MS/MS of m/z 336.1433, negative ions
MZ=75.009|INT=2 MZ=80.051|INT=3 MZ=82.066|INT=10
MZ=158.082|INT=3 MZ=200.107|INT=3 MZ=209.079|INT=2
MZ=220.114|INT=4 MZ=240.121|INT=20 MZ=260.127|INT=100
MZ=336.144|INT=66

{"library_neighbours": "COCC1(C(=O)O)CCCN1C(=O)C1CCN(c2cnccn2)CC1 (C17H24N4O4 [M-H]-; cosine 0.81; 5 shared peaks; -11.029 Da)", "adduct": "[M-H]-", "neutral_mass": "337.1501", "candidate_formulas": "C15H22F3NO4 (+1.4 ppm), C13H24F5NOS (+2.1 ppm), C11H18F3N7O2 (+9.4 ppm); 40 CHNOPSFCl formulas within 10 ppm", "formula": "C15H22F3NO4", "fragments": "260.127 C13H17F3NO-, 240.121 C13H16F2NO-, 158.082 C7H12NO3-, 82.066 C5H8N-, 80.051 C5H6N-", "groups": "carboxylic acid, amide, methoxy, pyrrolidine, trifluoromethyl", "smiles": "COCC1(C(=O)O)CCCN1C(=O)C1CCCC(C(F)(F)F)C1", "name": "2-(methoxymethyl)-1-[3-(trifluoromethyl)cyclohexanecarbonyl]pyrrolidine-2-carboxylic acid", "instrument": "Bruker timsTOF Pro 2", "collision_energy": "20/40/60 eV combined", "ccs": "171.9"}
